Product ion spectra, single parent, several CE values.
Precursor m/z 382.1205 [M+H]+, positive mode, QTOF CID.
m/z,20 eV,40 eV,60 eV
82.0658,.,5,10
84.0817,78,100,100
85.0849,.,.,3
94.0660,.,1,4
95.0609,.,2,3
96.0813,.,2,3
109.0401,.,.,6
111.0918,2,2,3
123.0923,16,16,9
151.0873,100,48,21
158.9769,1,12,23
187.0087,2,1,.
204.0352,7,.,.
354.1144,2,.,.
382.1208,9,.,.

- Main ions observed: 158.9769 C7H5Cl2+, 84.0817 C5H10N+, 82.0658 C5H8N+
- Elemental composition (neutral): C17H21Cl2N5O
- Structure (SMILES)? CC(Cc1c(Cl)cccc1Cl)NC(=O)c1cn(CC2CCCN2)nn1
